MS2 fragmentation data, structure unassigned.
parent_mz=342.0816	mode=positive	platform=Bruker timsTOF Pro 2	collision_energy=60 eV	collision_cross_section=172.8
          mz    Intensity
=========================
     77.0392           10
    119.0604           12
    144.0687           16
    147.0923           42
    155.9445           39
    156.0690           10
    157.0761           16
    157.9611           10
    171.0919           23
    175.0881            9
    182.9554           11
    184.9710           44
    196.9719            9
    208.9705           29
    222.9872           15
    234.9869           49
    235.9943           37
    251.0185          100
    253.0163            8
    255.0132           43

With [M+H]+ as the ion type, we get M = 342.0816 - 1.0073 = 341.0743.
The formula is C14H20BrN3O2 (+1.3 ppm, RDBE 6).
Can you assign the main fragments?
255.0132 C10H12BrN2O+, loss of C4H9NO
251.0185 C11H12BrN2+, loss of C3H9NO2
234.9869 C10H8BrN2+, loss of C4H13NO2
184.9710 C6H6BrN2+, loss of C8H15NO2
147.0923 C9H11N2+, loss of C5H10BrNO2
Answer: 2-[1-(5-bromopyridin-3-yl)-3-hydroxypiperidin-3-yl]-N,N-dimethylacetamide; C14H20BrN3O2; CN(C)C(=O)CC1(O)CCCN(c2cncc(Br)c2)C1
